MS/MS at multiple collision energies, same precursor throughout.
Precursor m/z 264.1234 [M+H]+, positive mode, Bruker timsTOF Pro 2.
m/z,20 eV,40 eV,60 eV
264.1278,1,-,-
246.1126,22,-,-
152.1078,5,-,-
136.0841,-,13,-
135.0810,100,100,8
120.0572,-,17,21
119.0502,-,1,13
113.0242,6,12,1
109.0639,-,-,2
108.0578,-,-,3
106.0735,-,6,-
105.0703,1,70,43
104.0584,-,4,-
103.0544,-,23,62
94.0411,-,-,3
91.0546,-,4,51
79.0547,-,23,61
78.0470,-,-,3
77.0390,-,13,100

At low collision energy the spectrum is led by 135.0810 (C9H11O+); at high energy, 77.0390 (C6H5+) takes over.
Fragments	246.1126 C14H16NO3+; 135.0810 C9H11O+; 120.0572 C8H8O+; 119.0502 C8H7O+; 113.0242 C5H5O3+; 105.0703 C8H9+; 103.0544 C8H7+; 91.0546 C7H7+
Formula	C14H17NO4
Smiles	COc1ccc(CCNC(=O)C2CC2C(=O)O)cc1
